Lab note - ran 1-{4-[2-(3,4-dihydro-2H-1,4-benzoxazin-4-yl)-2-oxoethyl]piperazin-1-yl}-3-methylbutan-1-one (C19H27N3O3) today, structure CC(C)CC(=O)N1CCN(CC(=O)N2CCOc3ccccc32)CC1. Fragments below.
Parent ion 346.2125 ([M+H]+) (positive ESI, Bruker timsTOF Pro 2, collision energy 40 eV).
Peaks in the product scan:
{"mz": [99.092, 183.150, 128.108, 70.065, 154.124, 85.065, 262.155, 84.069],
 "intensity": [999, 318, 61, 57, 43, 42, 24, 21]}
